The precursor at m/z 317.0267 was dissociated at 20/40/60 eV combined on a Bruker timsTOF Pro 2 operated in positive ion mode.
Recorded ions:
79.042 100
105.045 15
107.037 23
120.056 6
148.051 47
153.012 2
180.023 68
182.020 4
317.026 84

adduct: [M+H]+
formula: C14H9ClN4OS
smiles: O=C(Nc1nc(-c2cccc(Cl)c2)ns1)c1ccncc1
